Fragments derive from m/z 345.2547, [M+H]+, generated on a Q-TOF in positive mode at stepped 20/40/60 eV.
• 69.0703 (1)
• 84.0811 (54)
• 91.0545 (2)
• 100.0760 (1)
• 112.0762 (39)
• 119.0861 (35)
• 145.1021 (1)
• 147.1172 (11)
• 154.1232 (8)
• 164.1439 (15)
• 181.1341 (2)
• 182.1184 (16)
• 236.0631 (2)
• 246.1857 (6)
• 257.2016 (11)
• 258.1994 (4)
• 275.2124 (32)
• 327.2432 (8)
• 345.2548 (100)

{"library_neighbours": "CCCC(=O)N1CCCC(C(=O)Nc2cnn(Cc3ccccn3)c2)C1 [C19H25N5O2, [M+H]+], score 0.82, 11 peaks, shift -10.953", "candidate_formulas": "C19H37O3P (-1.8 ppm), C20H37ClO2 (-2.3 ppm), C21H32N2O2 (+3.0 ppm), C14H29FN8O (+7.5 ppm); 13 CHNOPSFCl formulas within 10 ppm", "formula": "C21H32N2O2", "smiles": "Cc1ccc(CCCNC(=O)C2CCCN(C(=O)C(C)C)C2)c(C)c1", "name": "N-[3-(2,4-dimethylphenyl)propyl]-1-(2-methylpropanoyl)piperidine-3-carboxamide"}
